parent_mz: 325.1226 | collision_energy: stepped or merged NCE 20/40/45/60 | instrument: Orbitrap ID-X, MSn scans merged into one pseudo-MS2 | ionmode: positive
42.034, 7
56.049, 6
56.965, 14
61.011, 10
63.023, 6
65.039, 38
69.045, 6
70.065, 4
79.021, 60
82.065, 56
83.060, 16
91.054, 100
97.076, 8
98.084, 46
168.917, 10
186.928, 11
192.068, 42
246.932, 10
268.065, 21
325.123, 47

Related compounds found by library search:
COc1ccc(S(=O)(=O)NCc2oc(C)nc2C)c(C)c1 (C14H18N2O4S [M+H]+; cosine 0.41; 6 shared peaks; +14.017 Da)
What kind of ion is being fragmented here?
[M+H-H2O]+
If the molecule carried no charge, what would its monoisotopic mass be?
342.1247
Which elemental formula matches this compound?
C18H19ClN4O
Which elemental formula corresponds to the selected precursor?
C18H18ClN4+
Main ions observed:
268.065 C15H11ClN3+, 192.068 C13H8N2+, 98.084 C5H10N2+, 97.076 C5H9N2+, 83.060 C4H7N2+, 82.065 C5H8N+, 65.039 C5H5+, 42.034 C2H4N+
Name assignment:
Clozapine N-oxide
SMILES:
C[N+]1([O-])CCN(C2=Nc3cc(Cl)ccc3Nc3ccccc32)CC1
